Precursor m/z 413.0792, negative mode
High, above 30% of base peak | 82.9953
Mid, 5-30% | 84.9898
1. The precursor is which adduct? [M-H]-
2. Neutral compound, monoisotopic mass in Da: 414.0861
3. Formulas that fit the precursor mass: C14H23ClN2O8S (+0.3 ppm), C18H17F3N2O4S (+0.9 ppm), C22H20FO3PS (+2.4 ppm), C14H16FN6O6P (+2.8 ppm); 130 CHNOPSFCl formulas within 5 ppm
4. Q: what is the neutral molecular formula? C18H17F3N2O4S
5. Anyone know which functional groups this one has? amide, lactam, benzene ring, morpholine, thiophene, trifluoromethyl
6. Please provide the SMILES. O=C(NCc1ccc(OC(F)(F)F)cc1)C1COCC(=O)N1Cc1cccs1
7. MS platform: Orbitrap ID-X
8. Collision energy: NCE 60
